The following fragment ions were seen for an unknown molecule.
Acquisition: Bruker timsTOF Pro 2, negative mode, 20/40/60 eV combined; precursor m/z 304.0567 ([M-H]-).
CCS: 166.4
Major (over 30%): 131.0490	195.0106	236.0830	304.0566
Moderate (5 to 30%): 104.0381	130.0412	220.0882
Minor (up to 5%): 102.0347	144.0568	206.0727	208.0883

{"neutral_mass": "305.0634", "precursor_ion": "C14H11FN3O2S-", "fragments": "195.0106 C7H5N3O2S-, 130.0412 C7H4N3-, 102.0347 C7H4N-", "formula": "C14H12FN3O2S", "rdbe": "10", "groups": "aniline nitrogen, sulfonamide, benzene ring, pyrazole, aryl fluoride", "smiles": "O=S(=O)(Cc1ccccc1F)Nc1ccc2[nH]ncc2c1"}
